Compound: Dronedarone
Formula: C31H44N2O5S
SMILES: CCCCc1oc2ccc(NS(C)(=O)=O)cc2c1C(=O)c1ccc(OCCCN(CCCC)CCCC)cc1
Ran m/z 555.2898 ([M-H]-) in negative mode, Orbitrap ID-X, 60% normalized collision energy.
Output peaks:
m/e|int [%]
63.962|22
76.970|49
78.986|16
93.034|48
277.074|19
292.065|11
305.105|21
306.112|32
307.120|50
308.128|100
320.128|26
356.058|26
